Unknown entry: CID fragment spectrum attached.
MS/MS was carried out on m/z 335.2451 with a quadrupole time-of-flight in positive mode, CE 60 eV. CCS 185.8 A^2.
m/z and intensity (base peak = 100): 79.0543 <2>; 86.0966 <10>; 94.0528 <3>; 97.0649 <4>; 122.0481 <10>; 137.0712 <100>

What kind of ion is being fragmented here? [M+H]+. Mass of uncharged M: 334.2369. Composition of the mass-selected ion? C18H31N4O2+. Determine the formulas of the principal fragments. 137.0712 C7H9N2O+; 122.0481 C6H6N2O+; 97.0649 C6H9O+; 94.0528 C5H6N2+; 86.0966 C5H12N+. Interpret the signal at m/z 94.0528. C5H6N2+. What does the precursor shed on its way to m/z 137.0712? C11H22N2O. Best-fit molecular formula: C18H30N4O2. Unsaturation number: 6. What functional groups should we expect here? amide, tertiary amine, piperidine, pyrazole. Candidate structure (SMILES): CC(C)c1cc(C(=O)NCC2(N3CCCCC3)CCOCC2)n[nH]1.
